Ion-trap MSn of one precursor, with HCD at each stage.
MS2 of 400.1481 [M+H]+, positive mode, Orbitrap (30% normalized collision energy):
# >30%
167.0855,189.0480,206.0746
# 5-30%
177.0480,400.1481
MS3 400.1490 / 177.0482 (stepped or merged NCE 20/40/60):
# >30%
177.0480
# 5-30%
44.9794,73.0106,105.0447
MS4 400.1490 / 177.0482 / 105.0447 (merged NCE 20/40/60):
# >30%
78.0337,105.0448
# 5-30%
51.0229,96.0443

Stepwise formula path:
C24H22N3OS+, minus C15H13NO gives C9H9N2S+
1. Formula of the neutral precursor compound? C24H21N3OS
2. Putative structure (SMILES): O=C(NCCc1csc(-c2ccccn2)n1)C(c1ccccc1)c1ccccc1
